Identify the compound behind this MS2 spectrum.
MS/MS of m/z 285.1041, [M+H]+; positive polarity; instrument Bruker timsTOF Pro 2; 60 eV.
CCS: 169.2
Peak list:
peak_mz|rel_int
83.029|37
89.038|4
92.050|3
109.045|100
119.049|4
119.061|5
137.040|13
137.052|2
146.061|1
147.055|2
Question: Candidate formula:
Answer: C16H13FN2O2
Question: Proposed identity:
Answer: 3-fluoro-4-methyl-N-(2-oxo-2,3-dihydro-1H-indol-5-yl)benzamide
Question: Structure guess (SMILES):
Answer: Cc1ccc(C(=O)Nc2ccc3c(c2)CC(=O)N3)cc1F
